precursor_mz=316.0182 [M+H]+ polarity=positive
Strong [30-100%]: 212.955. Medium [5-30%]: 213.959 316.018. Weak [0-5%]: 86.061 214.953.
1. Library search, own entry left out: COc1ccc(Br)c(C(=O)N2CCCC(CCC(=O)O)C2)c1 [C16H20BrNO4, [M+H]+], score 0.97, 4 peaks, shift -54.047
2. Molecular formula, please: C12H14BrNO4
3. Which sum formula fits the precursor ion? C12H15BrNO4+
4. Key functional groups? carboxylic acid, amide, methoxy, benzene ring, aryl bromide
5. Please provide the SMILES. COc1cc(Br)ccc1C(=O)NCCCC(=O)O
6. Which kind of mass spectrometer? Bruker timsTOF Pro 2
7. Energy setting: 20 eV
8. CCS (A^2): 160.4
